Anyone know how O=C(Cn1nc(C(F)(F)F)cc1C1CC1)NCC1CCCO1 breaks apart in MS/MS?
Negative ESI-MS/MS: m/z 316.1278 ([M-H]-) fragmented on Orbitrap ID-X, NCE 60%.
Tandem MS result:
68.995 (100, CF3-), 169.058 (83, C8H7F2N2-), 175.048 (60, C7H6F3N2-), 187.048 (43, C8H6F3N2-)
